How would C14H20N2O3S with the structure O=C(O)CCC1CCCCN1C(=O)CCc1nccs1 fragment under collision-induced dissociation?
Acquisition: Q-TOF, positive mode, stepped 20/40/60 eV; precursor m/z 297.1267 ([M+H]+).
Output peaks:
{"ms2": [[98.0064, 16, "C4H4NS+"], [112.0219, 37, "C5H6NS+"], [140.0170, 100, "C6H6NOS+"], [140.1074, 2, "C8H14NO+"], [158.1180, 3, "C8H16NO2+"], [297.1269, 17, "C14H21N2O3S+"]]}
